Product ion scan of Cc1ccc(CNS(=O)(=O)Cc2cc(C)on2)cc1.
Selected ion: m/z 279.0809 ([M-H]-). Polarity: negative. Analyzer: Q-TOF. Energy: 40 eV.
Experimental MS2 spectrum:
tall (above 30% of base peak) at m/z 63.963 [O2S-], 82.030 [C4H4NO-].
medium (5-30%) at m/z 105.070 [C8H9-], 184.044 [C8H10NO2S-], 147.081, 107.050, 96.046 [C5H6NO-], 131.063.
